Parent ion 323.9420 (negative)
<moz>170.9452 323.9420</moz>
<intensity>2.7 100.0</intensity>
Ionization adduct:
[M-H]-
Exact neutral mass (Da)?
324.9505
Molecular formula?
C13H9BrClNO2
DBE:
9
Superclass/class:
Anilides
Anyone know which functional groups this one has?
amide, phenol, benzene ring, aryl chloride, aryl bromide
What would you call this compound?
5-Bromo-4'-chlorosalicylanilide
Structure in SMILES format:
O=C(Nc1ccc(Cl)cc1)c1cc(Br)ccc1O
Which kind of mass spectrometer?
Orbitrap ID-X
Collision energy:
NCE 20%
